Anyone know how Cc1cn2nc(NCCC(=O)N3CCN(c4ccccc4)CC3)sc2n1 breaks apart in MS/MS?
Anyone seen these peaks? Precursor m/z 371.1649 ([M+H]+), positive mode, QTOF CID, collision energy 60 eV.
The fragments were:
**Tall (> 30 %)** 167.039 [C6H7N4S+], 113.017, 86.007
**Medium (5–30 %)** 120.081 [C8H10N+], 104.050 [C7H6N+], 118.066 [C8H8N+], 132.081 [C9H10N+], 119.073 [C8H9N+], 189.103 [C11H13N2O+]
**Short (≤ 5 %)** 106.066 [C7H8N+], 146.097 [C10H12N+], 160.100 [C10H12N2+], 147.093 [C9H11N2+], 77.040 [C6H5+], 181.019, 144.081 [C10H10N+]
CCS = 200.1
